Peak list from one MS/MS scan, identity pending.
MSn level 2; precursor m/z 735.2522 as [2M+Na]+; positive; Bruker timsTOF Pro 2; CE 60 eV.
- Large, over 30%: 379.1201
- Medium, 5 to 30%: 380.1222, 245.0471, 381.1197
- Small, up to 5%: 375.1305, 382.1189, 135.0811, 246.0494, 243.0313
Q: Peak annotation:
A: 379.1201 C18H20N4NaO2S+, 245.0471 C9H10N4NaOS+
Q: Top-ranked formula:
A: C18H20N4O2S
Q: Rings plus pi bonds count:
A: 11
Q: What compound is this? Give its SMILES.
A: COc1ccccc1C(C)N(C)C(=O)c1csc(-c2cnn(C)c2)n1
